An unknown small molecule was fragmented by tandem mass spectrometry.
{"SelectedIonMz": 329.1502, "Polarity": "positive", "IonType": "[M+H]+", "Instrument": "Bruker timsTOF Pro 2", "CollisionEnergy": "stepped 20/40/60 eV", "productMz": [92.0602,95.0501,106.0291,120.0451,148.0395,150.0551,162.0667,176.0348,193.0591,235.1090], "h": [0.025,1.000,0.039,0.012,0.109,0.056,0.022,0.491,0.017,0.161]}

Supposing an [M+H]+ ion, M works out to 329.1502 - 1.0073 = 328.1429 Da.
Neutral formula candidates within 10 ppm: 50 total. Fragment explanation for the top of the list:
C11H20N8O2S -0.2 ppm, 100%
C18H20N2O4 +1.9 ppm, 100%
C13H21ClN6O2 +4.5 ppm, 100%
Coverage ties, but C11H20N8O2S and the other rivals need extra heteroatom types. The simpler C18H20N2O4 is right (+1.9 ppm; RDBE 10).
Taking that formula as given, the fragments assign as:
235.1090 C12H15N2O3+, loss of C6H6O
176.0348 C9H6NO3+, loss of C9H15NO
150.0551 C8H8NO2+, loss of C10H13NO2
148.0395 C8H6NO2+, loss of C10H15NO2
106.0291 C6H4NO+, loss of C12H17NO3
95.0501 C6H7O+, loss of C12H14N2O3
Substructure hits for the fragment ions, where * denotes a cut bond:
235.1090 *N(C(=O)c1ccc2c(c1)NC(=O)CO2)C(C)C
176.0348 *C(=O)c1ccc2c(c1)NC(=O)CO2
150.0551 *c1ccc2c(c1)NC(=O)CO2
148.0395 *c1ccc2c(c1)NC(=O)CO2
Result: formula C18H20N2O4, SMILES Cc1ccc(CN(C(=O)c2ccc3c(c2)NC(=O)CO3)C(C)C)o1
